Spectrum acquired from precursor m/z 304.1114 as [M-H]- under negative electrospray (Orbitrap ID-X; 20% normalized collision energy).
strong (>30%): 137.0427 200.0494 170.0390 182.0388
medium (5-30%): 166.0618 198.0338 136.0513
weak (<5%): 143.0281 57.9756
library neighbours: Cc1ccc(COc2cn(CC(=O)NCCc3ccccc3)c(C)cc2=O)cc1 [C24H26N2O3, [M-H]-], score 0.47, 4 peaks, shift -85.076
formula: C15H19N3O2S
smiles: CNC(=O)Cn1c(CO)cnc1SCc1ccccc1C
